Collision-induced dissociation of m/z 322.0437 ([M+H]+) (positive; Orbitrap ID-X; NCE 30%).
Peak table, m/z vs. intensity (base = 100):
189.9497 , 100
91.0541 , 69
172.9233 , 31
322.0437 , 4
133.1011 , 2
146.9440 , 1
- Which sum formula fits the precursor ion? C15H17BrNO2+
- Marker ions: 91.0541 = benzyl/tropylium
- Suggest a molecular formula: C15H16BrNO2
- Structure, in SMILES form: CC(CCc1ccccc1)NC(=O)c1ccc(Br)o1
